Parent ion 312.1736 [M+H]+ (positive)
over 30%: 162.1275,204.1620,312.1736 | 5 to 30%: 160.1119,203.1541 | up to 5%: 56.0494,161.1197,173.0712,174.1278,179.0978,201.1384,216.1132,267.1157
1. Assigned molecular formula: C15H25N3O2S
2. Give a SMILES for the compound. Cc1cc(C)c(N2CCN(S(=O)(=O)N(C)C)CC2)c(C)c1
3. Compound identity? 4-mesityl-N,N-dimethyl-1-piperazinesulfonamide
4. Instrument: Orbitrap ID-X
5. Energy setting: NCE 30
